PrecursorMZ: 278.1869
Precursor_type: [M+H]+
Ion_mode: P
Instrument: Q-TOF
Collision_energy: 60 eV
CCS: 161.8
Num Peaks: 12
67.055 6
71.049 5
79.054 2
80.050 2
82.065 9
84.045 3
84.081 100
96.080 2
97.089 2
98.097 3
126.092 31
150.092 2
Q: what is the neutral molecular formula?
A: C15H23N3O2
Q: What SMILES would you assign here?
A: Cc1nccn1CC1CCCN1C(=O)CC1(O)CCC1
Q: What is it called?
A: 2-(1-hydroxycyclobutyl)-1-{2-[(2-methyl-1H-imidazol-1-yl)methyl]pyrrolidin-1-yl}ethan-1-one
